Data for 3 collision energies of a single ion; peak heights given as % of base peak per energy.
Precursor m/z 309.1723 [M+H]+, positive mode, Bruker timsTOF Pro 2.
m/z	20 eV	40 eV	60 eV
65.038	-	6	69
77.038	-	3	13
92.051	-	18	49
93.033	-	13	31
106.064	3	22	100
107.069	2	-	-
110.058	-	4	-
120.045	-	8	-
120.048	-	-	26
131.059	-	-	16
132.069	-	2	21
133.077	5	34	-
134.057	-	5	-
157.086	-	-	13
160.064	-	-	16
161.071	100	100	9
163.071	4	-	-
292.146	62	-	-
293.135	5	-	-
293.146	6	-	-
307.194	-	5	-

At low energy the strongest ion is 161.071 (C9H9N2O+), but at high energy 106.064 (C7H8N+) outgrows it.
Formula	C18H20N4O
Smiles	Cc1ncc(C(=O)NC2Cc3ccccc3C2N)c(C2CC2)n1
